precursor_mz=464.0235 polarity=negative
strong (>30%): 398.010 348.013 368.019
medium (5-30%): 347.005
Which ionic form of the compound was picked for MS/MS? [M+HCOO]-
Formulas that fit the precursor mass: C17H10F5NO4S (+0.5 ppm), C13H13N3O11S (-4.3 ppm), C22H8ClF2N3O2 (-4.8 ppm); 128 CHNOPSFCl formulas within 5 ppm
Composition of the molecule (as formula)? C17H10F5NO4S
Detected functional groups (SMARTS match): sulfone; alcohol; nitrile; benzene ring; aryl fluoride
Which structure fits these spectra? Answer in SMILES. N#Cc1cc(F)cc(Oc2ccc(S(=O)(=O)C(F)F)c3c2CC(F)(F)C3O)c1
Structure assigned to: (Rac)-PT2399
MS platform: Orbitrap ID-X
Energy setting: 20% (normalized)
